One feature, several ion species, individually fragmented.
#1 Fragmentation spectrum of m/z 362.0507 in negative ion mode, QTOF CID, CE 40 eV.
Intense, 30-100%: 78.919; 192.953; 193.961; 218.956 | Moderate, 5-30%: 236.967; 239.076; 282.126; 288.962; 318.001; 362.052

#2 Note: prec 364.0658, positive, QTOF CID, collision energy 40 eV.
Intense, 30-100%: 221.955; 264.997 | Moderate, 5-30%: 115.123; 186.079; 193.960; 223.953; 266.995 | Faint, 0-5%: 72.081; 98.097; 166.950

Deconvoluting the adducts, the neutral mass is 363.0580 from 362.0507 as [M-H]-, 363.0585 from 364.0658 as [M+H]+.
1. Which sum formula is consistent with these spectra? C16H18BrN3O2
2. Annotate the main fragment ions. from the [M+H]+ precursor, 264.997 C11H10BrN2O+; 221.955 C9H5BrNO+; 193.960 C8H5BrN+; 186.079 C11H10N2O+; 115.123 C6H15N2+
3. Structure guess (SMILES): CCCC1C(=O)NCCN1C(=O)c1[nH]c2ccccc2c1Br
